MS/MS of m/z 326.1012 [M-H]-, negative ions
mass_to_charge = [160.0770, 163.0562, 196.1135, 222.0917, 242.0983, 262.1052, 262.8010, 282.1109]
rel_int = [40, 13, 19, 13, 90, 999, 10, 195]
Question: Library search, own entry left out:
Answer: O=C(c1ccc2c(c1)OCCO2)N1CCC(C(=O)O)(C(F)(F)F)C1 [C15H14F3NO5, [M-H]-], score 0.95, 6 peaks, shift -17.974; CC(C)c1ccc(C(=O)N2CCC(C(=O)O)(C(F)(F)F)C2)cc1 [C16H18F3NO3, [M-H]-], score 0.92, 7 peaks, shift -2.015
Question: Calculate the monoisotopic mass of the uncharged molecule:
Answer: 327.1082
Question: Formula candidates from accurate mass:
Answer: C16H16F3NO3 (+0.8 ppm), C10H18FN3O8 (+2.1 ppm), C12H26NO3PS2 (-2.1 ppm), C13H18ClN5O3 (-4.1 ppm), C13H23ClFNO3S (+4.1 ppm); 54 CHNOPSFCl formulas within 10 ppm
Question: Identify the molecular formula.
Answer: C16H16F3NO3
Question: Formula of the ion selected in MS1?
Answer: C16H15F3NO3-
Question: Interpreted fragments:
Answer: 282.1109 C15H15F3NO-; 262.1052 C15H14F2NO-; 242.0983 C15H13FNO-; 160.0770 C10H10NO-
Question: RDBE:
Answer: 8
Question: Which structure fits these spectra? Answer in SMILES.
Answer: O=C(c1ccc2c(c1)CCC2)N1CCC(C(=O)O)(C(F)(F)F)C1
Question: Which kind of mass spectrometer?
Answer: Bruker timsTOF Pro 2
Question: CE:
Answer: 20 eV
Question: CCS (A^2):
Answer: 177.0
